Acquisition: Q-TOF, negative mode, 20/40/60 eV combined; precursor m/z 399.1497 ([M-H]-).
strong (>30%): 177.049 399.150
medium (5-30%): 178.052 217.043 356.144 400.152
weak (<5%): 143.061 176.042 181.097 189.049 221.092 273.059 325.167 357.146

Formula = C20H24N4O3S
Smiles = N1(C(=O)CSc2nc(C)c(C)c(C)c2C#N)CC(=O)NC(=O)C12CCCCC2
Name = 2-[(2-{3,5-dioxo-1,4-diazaspiro[5.5]undecan-1-yl}-2-oxoethyl)sulfanyl]-4,5,6-trimethylpyridine-3-carbonitrile
